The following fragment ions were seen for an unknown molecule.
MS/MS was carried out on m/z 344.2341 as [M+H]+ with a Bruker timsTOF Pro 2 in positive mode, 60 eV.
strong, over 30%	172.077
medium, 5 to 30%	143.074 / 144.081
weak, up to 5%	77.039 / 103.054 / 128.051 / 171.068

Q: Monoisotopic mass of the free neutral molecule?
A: 343.2260
Q: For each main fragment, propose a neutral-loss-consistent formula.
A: 172.077 C11H10NO+; 144.081 C10H10N+; 143.074 C10H9N+
Q: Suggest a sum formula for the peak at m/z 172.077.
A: C11H10NO+
Q: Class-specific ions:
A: 77.039 = phenyl
Q: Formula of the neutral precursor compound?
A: C20H29N3O2
Q: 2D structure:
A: CCC1CN(Cc2ccc(O)c3nc(C)ccc23)CCN1CCOC
